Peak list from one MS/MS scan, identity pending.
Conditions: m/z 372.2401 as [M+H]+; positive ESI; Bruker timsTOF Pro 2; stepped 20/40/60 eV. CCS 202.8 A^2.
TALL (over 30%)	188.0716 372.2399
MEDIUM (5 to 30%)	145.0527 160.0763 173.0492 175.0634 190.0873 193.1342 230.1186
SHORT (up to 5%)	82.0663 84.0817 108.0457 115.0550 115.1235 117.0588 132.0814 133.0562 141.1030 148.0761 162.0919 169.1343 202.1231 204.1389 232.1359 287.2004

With [M+H]+ as the ion type, we get M = 372.2401 - 1.0073 = 371.2328.
10 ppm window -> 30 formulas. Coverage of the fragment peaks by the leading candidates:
C15H32F3N5S -0.6 ppm, 61%
C11H31FN9O2P +1.6 ppm, 68%
C20H29N5O2 +1.9 ppm, 99%
C15H30ClN9 +4.2 ppm, 88%
Evidence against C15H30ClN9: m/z 141.1030 is matched only by C7H13N2O+ from C20H29N5O2.
Fragments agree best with C20H29N5O2, which has 9 rings plus double bonds and a +1.9 ppm error.
Fragment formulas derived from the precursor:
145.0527 C7H5N4+, loss of C13H25NO2
141.1030 C7H13N2O+, loss of C13H17N3O
115.1235 C6H15N2+, loss of C14H15N3O2
108.0457 C6H6NO+, loss of C14H24N4O
Which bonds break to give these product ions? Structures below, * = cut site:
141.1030 *C(=O)N1CCC(CNC)C1
115.1235 *N1CCC(CNC)C1
108.0457 *CC1CCN(C(*)=O)C1
The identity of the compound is O(c1ccc(-n2nnc(C(=O)N3CCC(CNC)C3)c2CC)cc1)C(C)C, formula C20H29N5O2.
